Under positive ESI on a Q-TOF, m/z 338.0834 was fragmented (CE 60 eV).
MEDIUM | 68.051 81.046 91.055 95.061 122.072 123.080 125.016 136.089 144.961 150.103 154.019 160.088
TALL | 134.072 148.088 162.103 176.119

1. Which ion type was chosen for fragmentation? [M+H]+
2. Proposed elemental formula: C16H17Cl2N3O
3. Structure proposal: Clc1ccc(Cl)c(OCCn2nc(C3CC3)nc2C2CC2)c1
